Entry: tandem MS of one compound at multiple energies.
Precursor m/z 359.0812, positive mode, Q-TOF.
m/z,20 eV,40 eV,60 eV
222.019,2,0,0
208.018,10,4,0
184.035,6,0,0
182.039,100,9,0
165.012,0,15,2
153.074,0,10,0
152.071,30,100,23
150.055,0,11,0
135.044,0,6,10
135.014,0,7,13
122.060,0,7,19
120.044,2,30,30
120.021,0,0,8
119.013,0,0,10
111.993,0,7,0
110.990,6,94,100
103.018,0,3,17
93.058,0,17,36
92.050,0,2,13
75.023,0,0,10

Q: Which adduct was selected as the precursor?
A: [M+H]+
Q: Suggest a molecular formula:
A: C16H14N4O4S
Q: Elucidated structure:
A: COC(=O)c1ccc(NC(=O)NCc2noc(-c3cccs3)n2)cc1
